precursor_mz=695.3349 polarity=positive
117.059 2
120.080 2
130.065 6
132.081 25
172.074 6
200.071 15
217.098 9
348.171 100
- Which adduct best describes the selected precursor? [2M+H]+
- What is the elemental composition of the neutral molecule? C21H21N3O2
- Exercise: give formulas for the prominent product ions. 348.171 C21H22N3O2+, 200.071 C12H10NO2+, 132.081 C9H10N+
- Predicted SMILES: c1ncccc1C1CC1CNC(=O)c1c(C)c(=O)n(C)c2ccccc12
- Instrument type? Bruker timsTOF Pro 2
- Which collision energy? 60 eV
- Collision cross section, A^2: 249.1
